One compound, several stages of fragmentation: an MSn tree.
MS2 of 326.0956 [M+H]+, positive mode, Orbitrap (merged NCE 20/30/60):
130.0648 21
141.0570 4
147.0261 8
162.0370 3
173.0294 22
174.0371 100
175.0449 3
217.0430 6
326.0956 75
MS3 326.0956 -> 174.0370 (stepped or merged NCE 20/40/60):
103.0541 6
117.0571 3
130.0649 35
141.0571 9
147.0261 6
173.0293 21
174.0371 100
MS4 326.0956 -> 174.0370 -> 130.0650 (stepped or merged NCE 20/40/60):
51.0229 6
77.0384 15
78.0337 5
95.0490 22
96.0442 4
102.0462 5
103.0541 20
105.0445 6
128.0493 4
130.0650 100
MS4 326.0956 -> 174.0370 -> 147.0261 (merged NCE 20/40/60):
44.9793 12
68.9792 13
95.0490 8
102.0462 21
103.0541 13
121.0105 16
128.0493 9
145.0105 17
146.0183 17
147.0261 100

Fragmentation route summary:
C17H16N3O2S+ -(C7H8N2O2)-> C10H8NS+ -(CS)-> C9H8N+
C17H16N3O2S+ -(C7H8N2O2)-> C10H8NS+ -(CHN)-> C9H7S+
Question: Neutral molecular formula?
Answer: C17H15N3O2S
Question: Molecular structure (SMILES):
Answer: c1ccc(CNC(=O)c2cc(C3CC3)on2)c(-c2cccs2)n1
